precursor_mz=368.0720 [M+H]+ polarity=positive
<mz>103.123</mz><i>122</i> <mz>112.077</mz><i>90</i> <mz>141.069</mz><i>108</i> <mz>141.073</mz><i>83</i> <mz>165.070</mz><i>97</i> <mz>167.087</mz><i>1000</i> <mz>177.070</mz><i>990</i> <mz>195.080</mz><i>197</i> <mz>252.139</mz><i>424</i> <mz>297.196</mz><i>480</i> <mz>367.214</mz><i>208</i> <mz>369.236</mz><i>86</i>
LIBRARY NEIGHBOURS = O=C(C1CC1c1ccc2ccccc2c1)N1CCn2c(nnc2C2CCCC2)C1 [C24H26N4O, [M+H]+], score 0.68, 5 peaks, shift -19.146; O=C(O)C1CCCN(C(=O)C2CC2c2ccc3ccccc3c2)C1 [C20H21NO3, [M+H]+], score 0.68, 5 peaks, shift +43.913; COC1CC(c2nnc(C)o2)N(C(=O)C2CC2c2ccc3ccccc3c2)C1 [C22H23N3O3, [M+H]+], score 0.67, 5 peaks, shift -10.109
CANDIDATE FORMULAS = C17H18ClNO4S (+0.6 ppm), C17H11FN5O2P (+3.5 ppm), C12H18NO10P (-5.7 ppm); 139 CHNOPSFCl formulas within 10 ppm
FORMULA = C17H18ClNO4S
SMILES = O=C(NCCc1ccccc1OC)c1cc(S(C)(=O)=O)ccc1Cl
INSTRUMENT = Bruker timsTOF Pro 2
COLLISION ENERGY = 20/40/60 eV combined
CCS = 200.3
